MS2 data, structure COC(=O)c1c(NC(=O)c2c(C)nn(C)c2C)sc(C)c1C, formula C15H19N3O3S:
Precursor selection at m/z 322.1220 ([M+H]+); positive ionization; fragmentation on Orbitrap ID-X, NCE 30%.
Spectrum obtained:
LARGE (30-100%): [180.0115 290.0962]
MEDIUM (5-30%): [137.0709]
